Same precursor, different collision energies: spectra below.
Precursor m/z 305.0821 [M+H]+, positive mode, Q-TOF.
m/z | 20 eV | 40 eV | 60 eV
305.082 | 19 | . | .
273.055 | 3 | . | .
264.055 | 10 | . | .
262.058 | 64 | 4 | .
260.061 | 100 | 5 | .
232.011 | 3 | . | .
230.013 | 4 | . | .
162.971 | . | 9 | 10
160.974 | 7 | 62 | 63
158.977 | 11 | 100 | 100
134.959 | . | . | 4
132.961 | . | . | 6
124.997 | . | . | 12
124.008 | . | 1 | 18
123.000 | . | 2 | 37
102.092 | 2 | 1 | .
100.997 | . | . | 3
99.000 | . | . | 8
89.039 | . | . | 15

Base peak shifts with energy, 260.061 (C12H16Cl2NO+) first, then 158.977 (C7H5Cl2+) at the top of the ramp.
Annotate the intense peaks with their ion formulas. 260.061 C12H16Cl2NO+; 158.977 C7H5Cl2+; 124.008 C7H5Cl+; 123.000 C7H4Cl+; 89.039 C7H5+. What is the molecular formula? C13H18Cl2N2O2. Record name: 2-{[(2,5-dichlorophenyl)methyl](2-methoxyethyl)amino}propanamide. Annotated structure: COCCN(Cc1cc(Cl)ccc1Cl)C(C)C(N)=O.
